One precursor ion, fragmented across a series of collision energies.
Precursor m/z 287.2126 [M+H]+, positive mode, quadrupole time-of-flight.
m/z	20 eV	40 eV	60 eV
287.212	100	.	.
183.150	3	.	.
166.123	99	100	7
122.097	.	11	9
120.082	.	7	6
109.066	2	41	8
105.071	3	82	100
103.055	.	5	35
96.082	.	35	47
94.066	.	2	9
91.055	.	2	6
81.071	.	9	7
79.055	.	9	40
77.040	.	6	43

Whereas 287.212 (C18H27N2O+) is the most intense fragment under gentle conditions, 105.071 (C8H9+) prevails under harsh ones.
formula	C18H26N2O
smiles	C1(C2(C(=O)NC(C)c3ccccc3)CC2)CCN(C)CC1
